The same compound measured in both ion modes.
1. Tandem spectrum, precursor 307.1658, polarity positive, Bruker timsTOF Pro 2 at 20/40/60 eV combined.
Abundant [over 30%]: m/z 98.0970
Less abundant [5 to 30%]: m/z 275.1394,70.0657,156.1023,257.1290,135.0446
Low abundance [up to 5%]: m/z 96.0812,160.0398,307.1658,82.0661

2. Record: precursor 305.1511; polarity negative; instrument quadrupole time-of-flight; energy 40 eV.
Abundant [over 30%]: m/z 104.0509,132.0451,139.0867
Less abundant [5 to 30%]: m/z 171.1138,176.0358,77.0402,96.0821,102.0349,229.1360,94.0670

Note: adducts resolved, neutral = 306.1585 from 307.1658 as [M+H]+; 306.1584 from 305.1511 as [M-H]-.
Formula	C16H22N2O4
Fragments	from the [M-H]- precursor, 176.0358 C9H6NO3-; 171.1138 C8H15N2O2-; 139.0867 C7H11N2O-; 132.0451 C8H6NO-; 104.0509 C7H6N-
Name	3-{[(3-methoxy-3-methylpiperidine-1-carbonyl)amino]methyl}benzoic acid
Smiles	C1(C)(OC)CCCN(C(=O)NCc2cccc(C(=O)O)c2)C1
